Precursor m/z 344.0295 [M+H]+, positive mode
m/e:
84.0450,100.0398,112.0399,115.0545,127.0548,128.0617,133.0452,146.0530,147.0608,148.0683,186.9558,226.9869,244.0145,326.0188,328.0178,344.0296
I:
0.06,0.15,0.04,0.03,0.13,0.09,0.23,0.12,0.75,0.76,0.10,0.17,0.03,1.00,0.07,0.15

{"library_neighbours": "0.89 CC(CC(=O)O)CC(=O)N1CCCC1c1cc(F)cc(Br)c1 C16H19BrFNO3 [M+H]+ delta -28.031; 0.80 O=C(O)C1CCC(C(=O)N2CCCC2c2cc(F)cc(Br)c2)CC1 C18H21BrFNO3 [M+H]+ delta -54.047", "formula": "C14H15BrFNO3", "precursor_ion": "C14H16BrFNO3+", "neutral_losses": "H2O (water) to 326.0188", "groups": "carboxylic acid, amide, benzene ring, pyrrolidine, aryl fluoride, aryl bromide", "name": "4-[2-(3-bromo-5-fluorophenyl)pyrrolidin-1-yl]-4-oxobutanoic acid", "smiles": "O=C(O)CCC(=O)N1CCCC1c1cc(F)cc(Br)c1", "instrument": "Bruker timsTOF Pro 2", "collision_energy": "20/40/60 eV combined", "ccs": "169.4"}
